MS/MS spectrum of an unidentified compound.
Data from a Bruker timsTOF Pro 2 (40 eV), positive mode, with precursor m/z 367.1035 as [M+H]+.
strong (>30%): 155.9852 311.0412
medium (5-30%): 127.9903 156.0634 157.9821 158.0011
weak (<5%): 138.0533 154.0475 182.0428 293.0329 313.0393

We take [M+H]+, so the intact neutral weighs 367.1035 - 1.0073 = 366.0962 Da.
Taking C15H18ClF3N2O3 from the 141 candidates at 10 ppm (+1.1 ppm error, RDBE 6).
Interpretation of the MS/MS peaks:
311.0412 C11H11ClF3N2O3+, loss of butene (C4H8)
182.0428 C6H7F3NO2+, loss of C9H12ClNO
156.0634 C5H9F3NO+, loss of C10H10ClNO2
155.9852 C6H3ClNO2+, loss of C9H16F3NO
127.9903 C5H3ClNO+, loss of C10H16F3NO2
Fragment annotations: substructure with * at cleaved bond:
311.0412 *Oc1ncc(C(=O)N2CCC(O)(C(F)(F)F)C2)cc1Cl
182.0428 *C(=O)N1CCC(O)(C(F)(F)F)C1
156.0634 *N1CCC(O)(C(F)(F)F)C1
155.9852 *Oc1ncc(C(*)=O)cc1Cl
Final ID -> C1CN(C(=O)c2cnc(OCC(C)C)c(Cl)c2)CC1(O)C(F)(F)F | C15H18ClF3N2O3
